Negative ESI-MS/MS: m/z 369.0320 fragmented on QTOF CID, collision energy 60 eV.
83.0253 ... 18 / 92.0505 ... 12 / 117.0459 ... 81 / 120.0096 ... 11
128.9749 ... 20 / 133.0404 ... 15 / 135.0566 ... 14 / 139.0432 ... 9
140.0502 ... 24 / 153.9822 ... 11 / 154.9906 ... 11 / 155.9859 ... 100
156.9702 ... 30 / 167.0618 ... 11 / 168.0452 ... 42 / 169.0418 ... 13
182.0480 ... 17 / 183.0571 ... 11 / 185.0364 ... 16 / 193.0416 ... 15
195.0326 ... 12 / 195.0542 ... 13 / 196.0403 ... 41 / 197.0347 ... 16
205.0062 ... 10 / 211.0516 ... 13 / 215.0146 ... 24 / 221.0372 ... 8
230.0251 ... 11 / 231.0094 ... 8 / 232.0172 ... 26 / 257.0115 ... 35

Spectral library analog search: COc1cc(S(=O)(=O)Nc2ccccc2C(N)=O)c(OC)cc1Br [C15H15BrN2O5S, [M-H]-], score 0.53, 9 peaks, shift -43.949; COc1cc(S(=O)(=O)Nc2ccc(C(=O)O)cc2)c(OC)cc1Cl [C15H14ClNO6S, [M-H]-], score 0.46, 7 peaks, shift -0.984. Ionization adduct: [M-H]-. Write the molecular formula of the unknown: C15H15ClN2O5S. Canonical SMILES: COc1cc(S(=O)(=O)Nc2ccccc2C(N)=O)c(OC)cc1Cl.
